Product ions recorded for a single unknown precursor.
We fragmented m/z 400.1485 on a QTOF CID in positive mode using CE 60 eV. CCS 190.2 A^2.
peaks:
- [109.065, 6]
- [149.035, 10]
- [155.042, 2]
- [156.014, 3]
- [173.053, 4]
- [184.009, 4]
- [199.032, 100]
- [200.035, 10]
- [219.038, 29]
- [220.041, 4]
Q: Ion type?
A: [M+H]+
Q: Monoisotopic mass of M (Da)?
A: 399.1406
Q: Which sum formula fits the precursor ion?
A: C18H21F3N3O4+
Q: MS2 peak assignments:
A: 219.038 C8H6F3N2O2+, 149.035 C7H5N2O2+, 109.065 C7H9O+
Q: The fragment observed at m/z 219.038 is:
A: C8H6F3N2O2+
Q: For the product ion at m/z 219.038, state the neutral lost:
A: C10H15NO2
Q: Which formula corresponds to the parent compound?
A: C18H20F3N3O4
Q: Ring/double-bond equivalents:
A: 9
Q: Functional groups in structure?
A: methoxy, urea, pyridine, morpholine, furan, trifluoromethyl
Q: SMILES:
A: CCc1ccc(C2COCCN2C(=O)Nc2cnc(C(F)(F)F)cc2OC)o1
